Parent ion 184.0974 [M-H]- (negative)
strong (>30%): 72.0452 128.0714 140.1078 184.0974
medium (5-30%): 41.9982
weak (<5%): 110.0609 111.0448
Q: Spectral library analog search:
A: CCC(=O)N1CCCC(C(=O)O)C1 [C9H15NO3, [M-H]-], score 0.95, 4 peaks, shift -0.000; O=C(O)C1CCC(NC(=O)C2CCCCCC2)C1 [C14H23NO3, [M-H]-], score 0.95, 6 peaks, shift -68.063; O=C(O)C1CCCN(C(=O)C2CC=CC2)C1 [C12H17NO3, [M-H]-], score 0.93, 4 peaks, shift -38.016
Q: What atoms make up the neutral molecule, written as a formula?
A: C9H15NO3
Q: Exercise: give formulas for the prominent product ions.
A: 140.1078 C8H14NO-, 128.0714 C6H10NO2-, 110.0609 C6H8NO-, 72.0452 C3H6NO-, 41.9982 CNO-
Q: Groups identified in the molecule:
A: carboxylic acid; amide
Q: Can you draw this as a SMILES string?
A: CCC(=O)NC1CCC(C(=O)O)C1
Q: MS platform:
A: Orbitrap ID-X, MSn scans merged into one pseudo-MS2
Q: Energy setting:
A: NCE 20/30/40/60 merged
